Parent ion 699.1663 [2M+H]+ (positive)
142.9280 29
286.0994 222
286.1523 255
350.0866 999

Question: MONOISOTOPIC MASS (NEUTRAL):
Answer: 349.0806
Question: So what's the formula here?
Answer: C17H19NO3S2
Question: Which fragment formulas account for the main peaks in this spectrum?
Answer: 350.0866 C17H20NO3S2+
Question: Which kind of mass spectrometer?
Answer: Bruker timsTOF Pro 2
Question: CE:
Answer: 20 eV
Question: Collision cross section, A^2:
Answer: 258.4
